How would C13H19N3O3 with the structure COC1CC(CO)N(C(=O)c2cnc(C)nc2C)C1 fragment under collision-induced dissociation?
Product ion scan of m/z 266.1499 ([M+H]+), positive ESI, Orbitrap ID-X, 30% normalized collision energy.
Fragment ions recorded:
55.0540 2 C4H7+
82.0647 12 C5H8N+
94.0283 5 C5H4NO+
96.0440 3 C5H6NO+
100.0753 11 C5H10NO+
112.0389 4 C5H6NO2+
114.0909 15 C6H12NO+
130.0858 4 C6H12NO2+
132.1015 100 C6H14NO2+
135.0549 59 C7H7N2O+
137.0705 14 C7H9N2O+
153.0655 2
156.1014 3
266.1498 27 C13H20N3O3+
